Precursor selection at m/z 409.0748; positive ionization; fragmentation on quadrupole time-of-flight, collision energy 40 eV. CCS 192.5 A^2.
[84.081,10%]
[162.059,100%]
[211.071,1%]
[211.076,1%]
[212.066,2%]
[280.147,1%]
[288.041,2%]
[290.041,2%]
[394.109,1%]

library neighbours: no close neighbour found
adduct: [M+K]+
formula: C17H23ClN2O3S
precursor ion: C17H23ClKN2O3S+
diagnostic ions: 84.081 = tetrahydropyridinium (piperidine type)
smiles: CS(=O)(=O)N1CCCCC1C(=O)N1CCC(c2ccc(Cl)cc2)C1
